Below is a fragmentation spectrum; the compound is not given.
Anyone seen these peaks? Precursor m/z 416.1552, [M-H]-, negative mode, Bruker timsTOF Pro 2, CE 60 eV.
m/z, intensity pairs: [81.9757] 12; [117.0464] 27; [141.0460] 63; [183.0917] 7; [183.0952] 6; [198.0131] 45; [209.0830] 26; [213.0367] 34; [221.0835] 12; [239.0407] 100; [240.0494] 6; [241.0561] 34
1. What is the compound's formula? C23H23N5OS
2. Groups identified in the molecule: amide; thioether; benzene ring; pyrazole; pyrimidine
3. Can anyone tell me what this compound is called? 2-({6-methyl-1-phenyl-1H-pyrazolo[3,4-d]pyrimidin-4-yl}sulfanyl)-N-(2,4,6-trimethylphenyl)acetamide
4. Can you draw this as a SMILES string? Cc1cc(C)c(NC(=O)CSc2nc(C)nc3c2cnn3-c2ccccc2)c(C)c1
